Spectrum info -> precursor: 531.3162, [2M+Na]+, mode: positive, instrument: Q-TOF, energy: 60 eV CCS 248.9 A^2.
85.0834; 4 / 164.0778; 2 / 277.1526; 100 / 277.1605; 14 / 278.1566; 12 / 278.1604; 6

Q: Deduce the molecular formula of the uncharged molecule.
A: C13H22N2O3
Q: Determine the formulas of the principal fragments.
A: 277.1526 C13H22N2NaO3+
